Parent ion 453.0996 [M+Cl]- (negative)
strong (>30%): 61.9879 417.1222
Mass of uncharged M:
418.1295
Formula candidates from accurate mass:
C21H23ClN2O5 (+1.6 ppm), C9H23ClF4N8O2S (+3.0 ppm), C15H15F5N8O (+3.1 ppm); 102 CHNOPSFCl formulas within 5 ppm
Molecular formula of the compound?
C21H23ClN2O5
Which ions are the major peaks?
417.1222 C21H22ClN2O5-
Structure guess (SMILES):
COC(=O)C(Cc1ccccc1)NC(=O)c1cnc(OC2CCOCC2)c(Cl)c1
Instrument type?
Orbitrap ID-X
Collision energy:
NCE 15%
